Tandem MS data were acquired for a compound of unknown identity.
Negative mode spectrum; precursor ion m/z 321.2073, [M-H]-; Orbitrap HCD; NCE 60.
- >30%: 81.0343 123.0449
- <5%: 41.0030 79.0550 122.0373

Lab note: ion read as [M-H]-, so M = 321.2073 + 1.0073 = 322.2146 Da.
Candidates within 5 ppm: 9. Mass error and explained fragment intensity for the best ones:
C19H30O4 +0.5 ppm, 100%
C17H32F2OS +1.2 ppm, 53%
C12H30N6O2S -1.6 ppm, 53%
C20H26N4 -3.6 ppm, 1%
C13H31N4O3P +3.7 ppm, 53%
The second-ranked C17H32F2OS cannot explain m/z 123.0449, whereas C19H30O4 assigns it as C7H7O2-.
Most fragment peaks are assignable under C19H30O4, so it is kept (+0.5 ppm, RDBE 5).
The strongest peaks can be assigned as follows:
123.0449 C7H7O2-, loss of C12H22O2
81.0343 C5H5O-, loss of C14H24O3
Identify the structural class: Fatty alcohols
Correct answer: CC(O)CCCCCCCCCC(=O)Cc1cc(O)cc(O)c1 with formula C19H30O4
